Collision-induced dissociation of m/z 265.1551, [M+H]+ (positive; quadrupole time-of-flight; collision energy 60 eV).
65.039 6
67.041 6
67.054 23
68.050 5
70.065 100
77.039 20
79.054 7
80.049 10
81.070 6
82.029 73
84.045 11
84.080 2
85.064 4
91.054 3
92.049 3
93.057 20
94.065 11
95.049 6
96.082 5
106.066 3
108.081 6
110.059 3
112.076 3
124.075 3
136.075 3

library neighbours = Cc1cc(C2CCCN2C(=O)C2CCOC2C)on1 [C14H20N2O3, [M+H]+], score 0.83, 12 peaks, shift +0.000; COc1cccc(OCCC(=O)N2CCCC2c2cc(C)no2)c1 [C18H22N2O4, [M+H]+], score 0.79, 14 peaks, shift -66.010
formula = C14H20N2O3
diagnostic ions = 70.065 = pyrrolinium (proline/pyrrolidine immonium)
smiles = Cc1cc(C2CCCN2C(=O)C2CCCOC2)on1
